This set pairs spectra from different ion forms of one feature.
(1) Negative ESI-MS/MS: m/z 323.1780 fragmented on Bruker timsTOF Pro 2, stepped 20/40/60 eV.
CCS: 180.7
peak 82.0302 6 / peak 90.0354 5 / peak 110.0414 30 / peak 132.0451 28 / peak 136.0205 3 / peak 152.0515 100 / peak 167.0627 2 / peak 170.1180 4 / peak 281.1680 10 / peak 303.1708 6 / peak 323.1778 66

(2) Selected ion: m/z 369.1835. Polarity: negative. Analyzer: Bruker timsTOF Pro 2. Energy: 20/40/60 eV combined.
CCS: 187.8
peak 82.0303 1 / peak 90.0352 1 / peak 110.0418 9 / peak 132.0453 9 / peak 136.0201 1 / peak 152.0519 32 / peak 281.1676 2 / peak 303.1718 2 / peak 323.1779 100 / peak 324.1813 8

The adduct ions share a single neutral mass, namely 324.1853 from 323.1780 as [M-H]-, 324.1853 from 369.1835 as [M+HCOO]-.
FORMULA	C17H25FN2O3
FRAGMENTS	from the [M+HCOO]- precursor, 323.1779 C17H24FN2O3-; 152.0519 C8H7FNO-; 132.0453 C8H6NO-; 110.0418 C6H5FN-
NAME	5-acetamido-2-fluoro-N-(2-hydroxy-2,5-dimethylhexyl)benzamide
SMILES	CC(=O)Nc1ccc(F)c(C(=O)NCC(C)(O)CCC(C)C)c1
